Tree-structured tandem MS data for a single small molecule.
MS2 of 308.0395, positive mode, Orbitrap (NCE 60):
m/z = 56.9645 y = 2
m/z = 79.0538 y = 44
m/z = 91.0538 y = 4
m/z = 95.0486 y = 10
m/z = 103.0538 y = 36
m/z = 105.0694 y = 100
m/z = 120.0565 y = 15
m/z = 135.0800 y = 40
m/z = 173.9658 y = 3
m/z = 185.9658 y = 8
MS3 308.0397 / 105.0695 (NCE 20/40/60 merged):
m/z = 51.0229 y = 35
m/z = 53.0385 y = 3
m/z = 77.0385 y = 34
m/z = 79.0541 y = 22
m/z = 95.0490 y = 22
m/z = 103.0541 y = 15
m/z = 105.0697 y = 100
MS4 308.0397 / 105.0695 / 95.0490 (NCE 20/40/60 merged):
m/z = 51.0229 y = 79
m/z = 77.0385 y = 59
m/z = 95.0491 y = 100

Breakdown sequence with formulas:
C13H15BrN3O+, minus C5H6BrN3O gives C8H9+
Adduct: [M+H]+
Formula: C13H14BrN3O
Smiles: COc1cccc(CCNc2ncc(Br)cn2)c1
Name: 5-bromo-N-[2-(3-methoxyphenyl)ethyl]pyrimidin-2-amine
